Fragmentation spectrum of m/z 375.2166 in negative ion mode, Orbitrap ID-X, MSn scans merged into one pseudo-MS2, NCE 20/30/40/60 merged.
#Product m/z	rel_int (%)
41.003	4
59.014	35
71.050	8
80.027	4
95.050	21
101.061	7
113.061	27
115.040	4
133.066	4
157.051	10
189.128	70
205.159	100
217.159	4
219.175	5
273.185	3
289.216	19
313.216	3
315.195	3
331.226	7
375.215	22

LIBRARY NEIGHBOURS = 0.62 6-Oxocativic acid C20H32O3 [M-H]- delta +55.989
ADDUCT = [M-H]-
FORMULA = C22H32O5
FRAGMENTS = 289.216 C19H29O2-, 205.159 C14H21O-, 189.128 C13H17O-, 157.051 C7H9O4-, 113.061 C6H9O2-, 95.050 C6H7O-, 71.050 C4H7O-, 59.014 C2H3O2-
RDBE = 7
CLASS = Lipids and lipid-like molecules > Prenol lipids > Diterpenoids
NP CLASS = Terpenoids > Diterpenoids
GROUPS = carboxylic acid, ester, ketone
NAME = 16-Acetoxy-6-oxo-7,13-labdadien-15-oic acid
SMILES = CC(=O)OCC(=CC(=O)O)CCC1C(C)=CC(=O)C2C(C)(C)CCCC12C
REPORTED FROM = Acritopappus confertus
